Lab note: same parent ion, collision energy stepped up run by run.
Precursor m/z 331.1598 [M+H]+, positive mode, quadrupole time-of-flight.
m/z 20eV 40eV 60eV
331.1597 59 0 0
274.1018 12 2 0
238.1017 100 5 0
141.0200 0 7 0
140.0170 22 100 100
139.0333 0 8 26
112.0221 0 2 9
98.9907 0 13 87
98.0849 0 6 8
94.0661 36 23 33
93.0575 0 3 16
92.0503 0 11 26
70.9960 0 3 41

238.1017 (C11H16N3OS+) rules the low-energy spectrum, and 140.0170 (C6H6NOS+) rules the high-energy one.
FRAGMENTS	274.1018 C14H16N3OS+, 238.1017 C11H16N3OS+, 140.0170 C6H6NOS+, 139.0333 C6H7N2S+, 94.0661 C6H8N+, 93.0575 C6H7N+, 92.0503 C6H6N+
FORMULA	C17H22N4OS
SMILES	Cc1nc(C(=O)N2CCN(Cc3cccnc3)CC2C)c(C)s1
